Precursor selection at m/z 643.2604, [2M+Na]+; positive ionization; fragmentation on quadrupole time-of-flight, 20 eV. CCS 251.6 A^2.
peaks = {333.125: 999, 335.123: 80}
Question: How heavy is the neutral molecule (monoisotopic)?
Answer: 310.1351
Question: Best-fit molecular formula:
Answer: C15H22N2O3S
Question: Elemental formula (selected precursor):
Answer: C30H44N4NaO6S2+
